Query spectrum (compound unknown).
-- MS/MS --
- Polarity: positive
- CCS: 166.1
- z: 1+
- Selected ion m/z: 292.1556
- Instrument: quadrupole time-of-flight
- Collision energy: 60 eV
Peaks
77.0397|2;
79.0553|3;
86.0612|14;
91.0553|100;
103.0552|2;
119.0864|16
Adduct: [M+H]+
Formula: C16H21NO4
Name: 4-(3-methyl-3-phenylbutanoyl)morpholine-3-carboxylic acid
Smiles: CC(C)(CC(=O)N1CCOCC1C(=O)O)c1ccccc1
